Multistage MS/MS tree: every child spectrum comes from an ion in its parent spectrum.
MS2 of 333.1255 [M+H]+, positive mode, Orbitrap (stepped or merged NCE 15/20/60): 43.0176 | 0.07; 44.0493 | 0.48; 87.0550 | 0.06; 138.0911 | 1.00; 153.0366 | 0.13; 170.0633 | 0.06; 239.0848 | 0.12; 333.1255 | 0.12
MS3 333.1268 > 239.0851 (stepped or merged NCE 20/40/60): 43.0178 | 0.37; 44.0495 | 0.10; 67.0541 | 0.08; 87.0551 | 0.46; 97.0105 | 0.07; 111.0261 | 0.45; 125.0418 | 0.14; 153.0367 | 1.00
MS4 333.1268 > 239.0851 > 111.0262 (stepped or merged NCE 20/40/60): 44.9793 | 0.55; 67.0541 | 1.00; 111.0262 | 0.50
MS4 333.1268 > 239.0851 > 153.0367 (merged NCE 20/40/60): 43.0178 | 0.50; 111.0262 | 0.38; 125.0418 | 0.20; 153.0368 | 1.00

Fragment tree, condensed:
C17H21N2O3S+ -(C6H6O)-> C11H15N2O2S+ -(C5H8N2O2)-> C6H7S+
C17H21N2O3S+ -(C6H6O)-> C11H15N2O2S+ -(C3H6N2O)-> C8H9OS+
Chemical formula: C17H20N2O3S. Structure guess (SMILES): CC(=O)c1ccc(CCNC(=O)NCCOc2ccccc2)s1.
